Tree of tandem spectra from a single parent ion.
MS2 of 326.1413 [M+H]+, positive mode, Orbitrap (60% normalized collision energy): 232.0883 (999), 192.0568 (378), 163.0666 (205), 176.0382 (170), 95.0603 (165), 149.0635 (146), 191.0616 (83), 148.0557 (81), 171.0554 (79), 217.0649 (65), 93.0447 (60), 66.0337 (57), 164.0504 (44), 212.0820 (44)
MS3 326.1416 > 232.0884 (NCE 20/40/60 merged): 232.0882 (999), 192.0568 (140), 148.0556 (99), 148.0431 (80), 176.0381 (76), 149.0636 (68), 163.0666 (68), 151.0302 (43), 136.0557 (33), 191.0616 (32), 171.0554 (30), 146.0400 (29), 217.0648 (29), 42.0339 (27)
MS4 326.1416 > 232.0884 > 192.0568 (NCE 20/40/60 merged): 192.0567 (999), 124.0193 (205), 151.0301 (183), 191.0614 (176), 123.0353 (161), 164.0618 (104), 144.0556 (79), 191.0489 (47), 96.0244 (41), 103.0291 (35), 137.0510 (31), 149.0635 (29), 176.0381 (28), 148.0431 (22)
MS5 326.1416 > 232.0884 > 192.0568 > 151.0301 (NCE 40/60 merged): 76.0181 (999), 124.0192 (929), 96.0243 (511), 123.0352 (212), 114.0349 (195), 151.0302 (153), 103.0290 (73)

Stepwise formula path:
C17H17FN5O+ -(C5H6N2)-> C12H11FN3O+
Formula: C17H16FN5O
Smiles: n1cnc(C)cc1C(=O)Nc1ccc(-n2nc(C)cc2C)c(F)c1
